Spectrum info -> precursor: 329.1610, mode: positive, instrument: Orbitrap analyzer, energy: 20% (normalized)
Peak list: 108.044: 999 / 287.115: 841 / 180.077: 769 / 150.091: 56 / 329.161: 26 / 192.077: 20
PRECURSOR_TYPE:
[M+H]+
Exact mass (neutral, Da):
328.1535
Formula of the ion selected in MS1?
C17H21N4O3+
Which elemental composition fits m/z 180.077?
C8H10N3O2+
Which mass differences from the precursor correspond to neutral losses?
C3H6 (propene) to 287.115
Write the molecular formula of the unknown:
C17H20N4O3
Which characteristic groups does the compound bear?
amide, pyridine
Write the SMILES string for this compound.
CC(C)Oc1ncccc1CNC(=O)c1cc2c(nn1)CCOC2
